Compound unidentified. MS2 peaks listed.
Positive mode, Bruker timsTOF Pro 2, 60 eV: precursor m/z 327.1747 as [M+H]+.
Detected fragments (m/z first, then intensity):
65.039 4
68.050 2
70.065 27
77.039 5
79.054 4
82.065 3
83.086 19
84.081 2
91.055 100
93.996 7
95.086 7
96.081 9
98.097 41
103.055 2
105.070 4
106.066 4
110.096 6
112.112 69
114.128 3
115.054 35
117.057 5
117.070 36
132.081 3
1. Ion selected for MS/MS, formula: C16H27N2O3S+
2. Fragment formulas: 112.112 C7H14N+, 98.097 C6H12N+, 91.055 C7H7+
3. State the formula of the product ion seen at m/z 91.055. C7H7+
4. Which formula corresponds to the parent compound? C16H26N2O3S
5. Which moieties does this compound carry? alcohol; sulfonamide; benzene ring; piperidine
6. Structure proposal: CC1CC(C)CN(S(=O)(=O)NCC(O)Cc2ccccc2)C1
